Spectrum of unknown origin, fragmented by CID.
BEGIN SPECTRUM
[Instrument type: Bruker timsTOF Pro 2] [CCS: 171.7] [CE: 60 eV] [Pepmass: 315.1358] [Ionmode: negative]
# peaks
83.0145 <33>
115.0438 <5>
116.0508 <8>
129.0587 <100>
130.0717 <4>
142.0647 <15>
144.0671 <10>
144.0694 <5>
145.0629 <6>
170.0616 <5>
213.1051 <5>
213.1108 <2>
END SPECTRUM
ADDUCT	[M-H]-
FORMULA	C17H20N2O4
SMILES	O=C(O)CC1COCCN1C(=O)CCc1ccc2[nH]ccc2c1
NAME	2-{4-[3-(1H-indol-5-yl)propanoyl]morpholin-3-yl}acetic acid
